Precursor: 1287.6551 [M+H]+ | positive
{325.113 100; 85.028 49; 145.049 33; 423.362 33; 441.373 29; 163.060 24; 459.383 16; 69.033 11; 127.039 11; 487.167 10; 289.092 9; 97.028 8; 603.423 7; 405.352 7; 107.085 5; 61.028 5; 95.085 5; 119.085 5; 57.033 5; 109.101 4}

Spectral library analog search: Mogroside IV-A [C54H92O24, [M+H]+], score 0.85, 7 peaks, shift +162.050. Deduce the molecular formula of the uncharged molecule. C60H102O29. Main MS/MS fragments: 487.167 C18H31O15+; 325.113 C12H21O10+; 289.092 C12H17O8+; 163.060 C6H11O5+; 145.049 C6H9O4+; 127.039 C6H7O3+; 85.028 C4H5O2+; 69.033 C4H5O+. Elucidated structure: CC(CCC(OC1OC(COC2OC(CO)C(O)C(O)C2O)C(O)C(O)C1OC1OC(CO)C(O)C(O)C1O)C(C)(C)O)C1CCC2(C)C3CC=C4C(CCC(OC5OC(CO)C(OC6OC(CO)C(O)C(O)C6O)C(O)C5O)C4(C)C)C3(C)C(O)CC12C. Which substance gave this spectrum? Isomogroside V. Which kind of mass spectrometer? Orbitrap ID-X, MSn scans merged into one pseudo-MS2. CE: stepped or merged NCE 15/20/40/60.
